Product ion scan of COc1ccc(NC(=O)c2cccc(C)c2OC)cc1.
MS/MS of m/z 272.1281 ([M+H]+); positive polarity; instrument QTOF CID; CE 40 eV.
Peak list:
149.061 , 1.000
91.054 , 0.630
134.037 , 0.143
106.042 , 0.101
119.050 , 0.071
93.070 , 0.047
77.038 , 0.035
121.065 , 0.030
105.034 , 0.020
Collision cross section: 161.5
